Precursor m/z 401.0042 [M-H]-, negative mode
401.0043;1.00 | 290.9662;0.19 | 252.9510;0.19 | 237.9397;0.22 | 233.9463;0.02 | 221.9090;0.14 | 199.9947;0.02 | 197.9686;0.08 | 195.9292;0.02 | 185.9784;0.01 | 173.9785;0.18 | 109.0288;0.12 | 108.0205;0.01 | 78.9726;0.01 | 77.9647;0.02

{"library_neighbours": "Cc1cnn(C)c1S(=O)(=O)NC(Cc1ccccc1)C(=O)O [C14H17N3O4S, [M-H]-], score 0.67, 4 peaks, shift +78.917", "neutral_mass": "402.0111", "formula": "C15H15ClN2O5S2", "rdbe": "9", "name": "5-chloro-N-[(2,3-dihydro-1,4-benzodioxin-2-yl)methyl]-N-methyl-2-sulfamoylthiophene-3-carboxamide", "smiles": "CN(CC1COc2ccccc2O1)C(=O)c1cc(Cl)sc1S(N)(=O)=O", "instrument": "Bruker timsTOF Pro 2", "collision_energy": "20 eV", "ccs": "196.2"}
